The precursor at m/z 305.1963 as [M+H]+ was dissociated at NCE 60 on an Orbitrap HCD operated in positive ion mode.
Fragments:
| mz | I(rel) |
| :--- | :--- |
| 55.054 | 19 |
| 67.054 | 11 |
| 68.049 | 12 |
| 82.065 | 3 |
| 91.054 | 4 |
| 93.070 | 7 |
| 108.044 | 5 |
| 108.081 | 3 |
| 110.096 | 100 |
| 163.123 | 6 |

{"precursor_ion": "C16H25N4O2+", "fragments": "110.096 C7H12N+; 108.081 C7H10N+; 108.044 C6H6NO+; 93.070 C7H9+; 91.054 C7H7+; 68.049 C4H6N+; 67.054 C5H7+; 55.054 C4H7+", "formula": "C16H24N4O2", "smiles": "COCc1cn(C2CC3CCC(C2)N3C(=O)C2CCC2)nn1"}
